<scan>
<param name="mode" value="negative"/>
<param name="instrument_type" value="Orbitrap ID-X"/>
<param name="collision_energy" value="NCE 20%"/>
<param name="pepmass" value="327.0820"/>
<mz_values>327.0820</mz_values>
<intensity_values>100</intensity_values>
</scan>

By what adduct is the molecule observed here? [M-H]-
Neutral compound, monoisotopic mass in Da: 328.0893
Candidate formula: C14H17FN2O4S
